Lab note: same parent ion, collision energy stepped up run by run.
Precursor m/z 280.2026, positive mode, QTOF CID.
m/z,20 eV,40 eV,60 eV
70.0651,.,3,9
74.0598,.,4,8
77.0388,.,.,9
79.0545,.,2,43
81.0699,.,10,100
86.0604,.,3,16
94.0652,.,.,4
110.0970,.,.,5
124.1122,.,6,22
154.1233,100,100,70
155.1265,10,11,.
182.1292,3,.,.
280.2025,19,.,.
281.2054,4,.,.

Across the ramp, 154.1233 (C9H16NO+) is the base peak at the low end and 81.0699 (C6H9+) at the high end.
Question: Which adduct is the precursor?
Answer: [M+H]+
Question: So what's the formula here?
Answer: C15H25N3O2
Question: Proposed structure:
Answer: CC(C)(C)c1nnc(CN2CCOC3(CCCC3)C2)o1
Question: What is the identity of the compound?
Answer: 9-[(5-tert-butyl-1,3,4-oxadiazol-2-yl)methyl]-6-oxa-9-azaspiro[4.5]decane
